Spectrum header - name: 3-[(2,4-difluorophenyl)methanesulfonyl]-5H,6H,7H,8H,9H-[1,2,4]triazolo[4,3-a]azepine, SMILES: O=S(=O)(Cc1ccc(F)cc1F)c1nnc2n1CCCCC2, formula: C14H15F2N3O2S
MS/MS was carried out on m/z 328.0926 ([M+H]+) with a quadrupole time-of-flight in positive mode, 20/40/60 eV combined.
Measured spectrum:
<95.048, 0.02>,<96.081, 0.03>,<101.020, 0.04>,<107.030, 0.03>,<108.056, 0.02>,<127.036, 1.00>,<150.103, 0.04>,<208.069, 0.02>,<209.077, 0.09>,<222.085, 0.07>,<244.126, 0.09>,<264.132, 0.77>,<328.094, 0.24>
